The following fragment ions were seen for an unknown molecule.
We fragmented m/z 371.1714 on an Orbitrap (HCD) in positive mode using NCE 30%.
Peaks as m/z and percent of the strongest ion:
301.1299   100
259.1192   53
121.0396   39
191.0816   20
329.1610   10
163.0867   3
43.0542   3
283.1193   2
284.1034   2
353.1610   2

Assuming [M+H]+, what neutral mass results? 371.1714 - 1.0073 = 370.1641 Da.
5 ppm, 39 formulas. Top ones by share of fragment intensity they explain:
C19H22N4O4 0.0 ppm, 100%
C12H22N10O2S -1.8 ppm, 100%
C14H23ClN8O2 +2.4 ppm, 77%
C13H23N8O3P +2.8 ppm, 99%
C12H19FN10O3 +4.2 ppm, 99%
Coverage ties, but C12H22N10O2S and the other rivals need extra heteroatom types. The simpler C19H22N4O4 is right (0.0 ppm; RDBE 11).
Fragment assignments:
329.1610 C17H21N4O3+, loss of ketene (C2H2O)
301.1299 C15H17N4O3+, loss of C4H6O
259.1192 C13H15N4O2+, loss of C6H8O2
191.0816 C10H11N2O2+, loss of C9H12N2O2
121.0396 C6H5N2O+, loss of C13H18N2O3
Structural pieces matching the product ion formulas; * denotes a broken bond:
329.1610 *Nc1ccc(OC)c(NC(=O)c2ccnc(NC(=O)C(C)C)c2)c1
301.1299 *Nc1cc(C(=O)Nc2cc(NC(C)=O)ccc2OC)ccn1
259.1192 *Nc1ccc(OC)c(NC(=O)c2ccnc(N*)c2)c1
191.0816 *C(=O)c1ccnc(NC(=O)C(C)C)c1
Spectrum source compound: COc1ccc(NC(C)=O)cc1NC(=O)c1ccnc(NC(=O)C(C)C)c1, C19H22N4O4.
